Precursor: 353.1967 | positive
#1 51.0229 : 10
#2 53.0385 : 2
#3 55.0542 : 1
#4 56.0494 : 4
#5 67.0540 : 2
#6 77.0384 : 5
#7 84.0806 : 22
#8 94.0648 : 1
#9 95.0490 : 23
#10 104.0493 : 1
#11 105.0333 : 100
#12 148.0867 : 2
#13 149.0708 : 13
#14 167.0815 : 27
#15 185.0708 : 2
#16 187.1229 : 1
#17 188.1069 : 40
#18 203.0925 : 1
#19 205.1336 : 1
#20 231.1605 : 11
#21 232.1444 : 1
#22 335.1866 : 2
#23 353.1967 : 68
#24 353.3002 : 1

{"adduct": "[M+H]+", "formula": "C20H24N4O2", "smiles": "[nH]1nc(C(=O)NC2CCCN(C(=O)c3ccccc3)C2)c2c1CCCC2", "instrument": "Orbitrap ID-X, MSn scans merged into one pseudo-MS2", "collision_energy": "NCE 15/20/30/40/60 merged"}
